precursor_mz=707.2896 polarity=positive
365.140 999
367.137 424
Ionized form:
[2M+Na]+
What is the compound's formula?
C20H23ClN2O
Groups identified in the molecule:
amide, aniline nitrogen, benzene ring, aryl chloride
Elucidated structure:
Cc1cc(C)c(CNc2ccc(C(=O)NC3CC3)c(Cl)c2)c(C)c1
MS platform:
Bruker timsTOF Pro 2
CE:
40 eV
Collision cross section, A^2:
274.7
